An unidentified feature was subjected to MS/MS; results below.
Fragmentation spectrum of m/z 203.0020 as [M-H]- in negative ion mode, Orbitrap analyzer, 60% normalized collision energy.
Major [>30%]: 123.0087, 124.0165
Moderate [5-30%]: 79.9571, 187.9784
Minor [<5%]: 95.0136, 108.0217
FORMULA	C7H8O5S
SMILES	COc1cc(S(=O)(=O)O)ccc1O
NAME	4-hydroxy-3-methoxybenzenesulfonic acid
